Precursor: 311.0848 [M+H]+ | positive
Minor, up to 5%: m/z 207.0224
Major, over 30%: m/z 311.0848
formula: C17H14N2O2S
groups: benzene ring, thiazole
smiles: C1c2ccccc2CCN1c1nc2cc3c(cc2s1)OCO3
instrument: Orbitrap ID-X
collision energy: NCE 20
